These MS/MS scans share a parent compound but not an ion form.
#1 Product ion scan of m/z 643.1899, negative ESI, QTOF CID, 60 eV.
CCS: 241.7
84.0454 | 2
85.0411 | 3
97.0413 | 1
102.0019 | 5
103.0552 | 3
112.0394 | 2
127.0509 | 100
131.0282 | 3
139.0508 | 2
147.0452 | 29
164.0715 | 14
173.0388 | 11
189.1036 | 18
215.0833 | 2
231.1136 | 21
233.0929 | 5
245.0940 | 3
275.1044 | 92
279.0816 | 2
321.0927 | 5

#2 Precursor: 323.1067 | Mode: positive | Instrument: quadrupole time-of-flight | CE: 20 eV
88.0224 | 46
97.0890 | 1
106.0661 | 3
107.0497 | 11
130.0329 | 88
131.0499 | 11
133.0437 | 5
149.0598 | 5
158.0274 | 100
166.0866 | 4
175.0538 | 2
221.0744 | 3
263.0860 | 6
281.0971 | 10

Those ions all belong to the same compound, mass 322.0986 from 643.1899 as [2M-H]-; 322.0994 from 323.1067 as [M+H]+.
1. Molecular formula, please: C15H18N2O4S
2. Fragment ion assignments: from the [2M-H]- precursor, 275.1044 C14H15N2O4-, 231.1136 C13H15N2O2-, 189.1036 C11H13N2O-, 147.0452 C9H7O2-, 127.0509 C5H7N2O2-
3. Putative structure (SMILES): CC(=O)N1CSCC1C(=O)NC(CC(=O)O)c1ccccc1
